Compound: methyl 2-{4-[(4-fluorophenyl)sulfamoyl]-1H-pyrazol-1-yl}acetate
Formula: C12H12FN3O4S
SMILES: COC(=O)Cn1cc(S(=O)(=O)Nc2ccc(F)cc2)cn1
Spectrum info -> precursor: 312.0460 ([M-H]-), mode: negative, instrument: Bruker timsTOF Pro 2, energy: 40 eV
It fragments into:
mz,intensity
107.0252,999
110.0412,671
109.0335,341
148.0443,166
128.0381,138
252.0250,120
123.0205,93
186.0473,60
79.0305,60
188.0628,47
155.0489,45
175.0547,34
134.0415,32
312.0437,26
106.0171,25
205.0419,21
172.9948,20
